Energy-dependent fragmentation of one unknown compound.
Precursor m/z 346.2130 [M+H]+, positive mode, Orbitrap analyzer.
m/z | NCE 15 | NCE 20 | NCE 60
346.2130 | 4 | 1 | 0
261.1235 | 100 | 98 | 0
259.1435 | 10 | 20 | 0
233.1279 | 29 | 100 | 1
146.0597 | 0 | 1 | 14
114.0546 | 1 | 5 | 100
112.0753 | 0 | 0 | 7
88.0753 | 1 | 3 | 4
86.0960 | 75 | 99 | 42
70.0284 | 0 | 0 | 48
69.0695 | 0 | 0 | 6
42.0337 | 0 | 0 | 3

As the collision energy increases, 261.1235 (C14H17N2O3+) gives way to 114.0546 (C5H8NO2+) as the dominant ion.
What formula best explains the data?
C19H27N3O3
Which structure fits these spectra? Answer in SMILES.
O=C(NC(Cc1ccccc1)C(=O)N1CCCCC1)N1CCOCC1
